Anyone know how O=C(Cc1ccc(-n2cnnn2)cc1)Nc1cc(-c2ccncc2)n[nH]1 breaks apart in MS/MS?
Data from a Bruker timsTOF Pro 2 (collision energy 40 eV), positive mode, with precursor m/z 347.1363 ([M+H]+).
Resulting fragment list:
peak,m/z,I,Ion
1,79.041,8,C5H5N+
2,116.050,12,C8H6N+
3,131.061,100,
4,133.076,9,
5,143.061,9,
6,161.082,27,C8H9N4+
7,171.067,36,C9H7N4+
